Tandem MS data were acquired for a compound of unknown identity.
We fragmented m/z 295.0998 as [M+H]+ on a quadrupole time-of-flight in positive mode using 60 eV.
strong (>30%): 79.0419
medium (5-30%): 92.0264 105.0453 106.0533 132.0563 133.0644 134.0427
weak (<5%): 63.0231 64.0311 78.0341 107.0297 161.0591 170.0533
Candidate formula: C16H11FN4O
Name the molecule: 5-fluoro-2-{[3-(1H-1,2,4-triazol-1-yl)phenoxy]methyl}benzonitrile
2D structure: c1ncnn1-c1cccc(OCc2ccc(F)cc2C#N)c1
